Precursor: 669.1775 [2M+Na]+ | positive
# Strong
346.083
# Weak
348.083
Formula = C14H17N3O4S
Precursor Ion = C28H34N6NaO8S2+
Fragments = 346.083 C14H17N3NaO4S+
Instrument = Bruker timsTOF Pro 2
Collision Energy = 40 eV
Ccs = 229.4
